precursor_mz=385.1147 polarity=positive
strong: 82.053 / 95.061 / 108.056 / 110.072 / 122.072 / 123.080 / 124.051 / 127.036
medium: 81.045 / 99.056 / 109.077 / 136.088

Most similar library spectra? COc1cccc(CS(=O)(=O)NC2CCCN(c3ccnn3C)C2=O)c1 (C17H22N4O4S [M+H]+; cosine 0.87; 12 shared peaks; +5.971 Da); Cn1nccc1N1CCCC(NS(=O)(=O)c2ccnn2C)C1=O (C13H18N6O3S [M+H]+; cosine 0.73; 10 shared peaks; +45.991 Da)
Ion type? [M+H]+
State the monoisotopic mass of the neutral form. 384.1068
Formula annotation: C16H18F2N4O3S
Fragment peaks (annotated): 127.036 C7H5F2+; 95.061 C5H7N2+; 82.053 C4H6N2+; 81.045 C4H5N2+
Which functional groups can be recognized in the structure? lactam, sulfonamide, benzene ring, pyrazole, aryl fluoride
Which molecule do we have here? 1-(2,6-difluorophenyl)-N-[1-(1-methyl-1H-pyrazol-5-yl)-2-oxopiperidin-3-yl]methanesulfonamide
Compound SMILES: Cn1nccc1N1CCCC(NS(=O)(=O)Cc2c(F)cccc2F)C1=O
MS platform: Bruker timsTOF Pro 2
Collision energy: 60 eV
Collision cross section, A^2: 182.8
